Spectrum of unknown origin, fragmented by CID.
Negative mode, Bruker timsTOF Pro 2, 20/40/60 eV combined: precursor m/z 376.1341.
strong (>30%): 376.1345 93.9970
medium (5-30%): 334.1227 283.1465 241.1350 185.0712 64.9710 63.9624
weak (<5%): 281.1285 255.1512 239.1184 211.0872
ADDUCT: [M-H]-
FORMULA: C18H23N3O4S
GROUPS: amide, sulfonamide, pyridine, furan
SMILES: CNS(=O)(=O)c1cc(C(=O)N2CCCCCC2c2ccncc2)c(C)o1
